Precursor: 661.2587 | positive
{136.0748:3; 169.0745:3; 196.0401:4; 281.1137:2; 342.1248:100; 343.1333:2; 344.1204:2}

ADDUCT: [2M+Na]+
FORMULA: C16H21N3O2S
PRECURSOR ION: C32H42N6NaO4S2+
FRAGMENTS: 342.1248 C16H21N3NaO2S+; 196.0401 C7H11NNaO2S+
SMILES: CCn1c(SCC(=O)NCC2CCCO2)nc2ccccc21
INSTRUMENT: Bruker timsTOF Pro 2
COLLISION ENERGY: stepped 20/40/60 eV
CCS: 250.7
